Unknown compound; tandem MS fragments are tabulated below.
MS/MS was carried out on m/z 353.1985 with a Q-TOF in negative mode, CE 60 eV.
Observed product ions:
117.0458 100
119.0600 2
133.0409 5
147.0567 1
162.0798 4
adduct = [M-H]-
formula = C20H26N4O2
groups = amide; lactam; benzene ring; pyrazole
smiles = n1c(CC)c(CC(=O)N2CC(C)C(=O)Nc3ccccc32)c(CC)n1C
